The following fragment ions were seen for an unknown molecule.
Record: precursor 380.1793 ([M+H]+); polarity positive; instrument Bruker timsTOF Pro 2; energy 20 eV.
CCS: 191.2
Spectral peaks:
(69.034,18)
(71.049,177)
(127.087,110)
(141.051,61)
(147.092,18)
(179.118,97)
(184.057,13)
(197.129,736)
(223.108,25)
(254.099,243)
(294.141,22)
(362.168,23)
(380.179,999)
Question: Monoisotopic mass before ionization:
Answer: 379.1707
Question: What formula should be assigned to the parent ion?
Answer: C19H24F2N3O3+
Question: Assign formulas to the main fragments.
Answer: 254.099 C13H14F2NO2+, 179.118 C10H15N2O+, 141.051 C8H7F2+, 127.087 C6H11N2O+, 71.049 C4H7O+
Question: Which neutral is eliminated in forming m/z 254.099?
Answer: C6H10N2O
Question: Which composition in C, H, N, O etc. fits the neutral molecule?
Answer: C19H23F2N3O3
Question: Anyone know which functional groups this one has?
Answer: amide, methoxy, benzene ring, pyrazole, aryl fluoride
Question: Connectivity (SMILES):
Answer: COCCn1cc(C2OCCC2C(=O)NCCc2c(F)cccc2F)cn1
